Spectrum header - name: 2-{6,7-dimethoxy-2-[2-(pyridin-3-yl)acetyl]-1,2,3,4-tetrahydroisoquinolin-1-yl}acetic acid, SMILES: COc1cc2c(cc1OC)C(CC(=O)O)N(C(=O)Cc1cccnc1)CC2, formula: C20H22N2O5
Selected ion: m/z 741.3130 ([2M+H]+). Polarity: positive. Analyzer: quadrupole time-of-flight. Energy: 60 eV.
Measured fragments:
(120.045 23) [C7H6NO+]  (191.107 40) [C12H15O2+]  (192.102 75) [C11H14NO2+]  (208.134 34) [C12H18NO2+]
(234.113 4) [C13H16NO3+]  (311.140 86) [C18H19N2O3+]  (327.171 100) [C19H23N2O3+]  (371.160 51) [C20H23N2O5+]
